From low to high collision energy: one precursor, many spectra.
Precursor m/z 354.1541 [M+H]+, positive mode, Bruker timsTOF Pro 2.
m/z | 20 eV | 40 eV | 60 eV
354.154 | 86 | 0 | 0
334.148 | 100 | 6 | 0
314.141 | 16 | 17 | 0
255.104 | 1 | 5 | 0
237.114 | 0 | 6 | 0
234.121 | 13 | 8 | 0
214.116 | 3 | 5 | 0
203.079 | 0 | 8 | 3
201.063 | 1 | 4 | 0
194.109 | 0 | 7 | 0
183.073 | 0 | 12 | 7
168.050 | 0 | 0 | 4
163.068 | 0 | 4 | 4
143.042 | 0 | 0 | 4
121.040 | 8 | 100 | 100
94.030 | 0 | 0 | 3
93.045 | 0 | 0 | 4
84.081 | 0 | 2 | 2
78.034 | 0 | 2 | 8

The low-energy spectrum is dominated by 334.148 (C16H18F2N5O+), the high-energy spectrum by 121.040 (C6H5N2O+).
Label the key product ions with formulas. 334.148 C16H18F2N5O+; 314.141 C16H17FN5O+; 234.121 C10H15F3N3+; 183.073 C9H9F2N2+; 121.040 C6H5N2O+
Based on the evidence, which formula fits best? C16H18F3N5O
Any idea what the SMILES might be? N(C(=O)N(C)CC1CCc2nc(C(F)(F)F)cn2C1)c1cccnc1
